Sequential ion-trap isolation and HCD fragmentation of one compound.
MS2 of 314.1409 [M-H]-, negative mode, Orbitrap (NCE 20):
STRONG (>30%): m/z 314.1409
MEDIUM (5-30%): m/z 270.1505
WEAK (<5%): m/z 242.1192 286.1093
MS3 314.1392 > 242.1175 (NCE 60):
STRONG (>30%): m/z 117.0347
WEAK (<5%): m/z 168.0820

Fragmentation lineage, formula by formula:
C18H20NO4- -(C3H4O2)-> C15H16NO2-
1. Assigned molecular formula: C18H21NO4
2. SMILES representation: CCCn1c(C)c(C(=O)OCC)c(O)c(-c2ccccc2)c1=O
